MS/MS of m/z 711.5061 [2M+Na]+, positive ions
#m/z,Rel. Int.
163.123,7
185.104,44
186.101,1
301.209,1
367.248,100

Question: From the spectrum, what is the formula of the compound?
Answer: C20H32N4O
Question: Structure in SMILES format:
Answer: Cc1cccc(C2CCCN2C(=O)NC2CCC(CN(C)C)CC2)n1
Question: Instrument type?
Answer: Bruker timsTOF Pro 2
Question: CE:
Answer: 60 eV
Question: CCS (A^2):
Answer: 279.4
